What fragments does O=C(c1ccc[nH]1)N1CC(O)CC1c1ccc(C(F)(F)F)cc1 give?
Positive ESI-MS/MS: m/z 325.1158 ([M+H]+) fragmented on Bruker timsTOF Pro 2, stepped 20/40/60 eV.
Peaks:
86.0244  4 [C3H4NO2+]
94.0293  73
153.0519  5
177.0520  20
197.0579  7 [C11H8F3+]
214.0848  20 [C11H11F3N+]
232.0951  20 [C11H13F3NO+]
325.1169  100 [C16H16F3N2O2+]
CCS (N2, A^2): 171.3
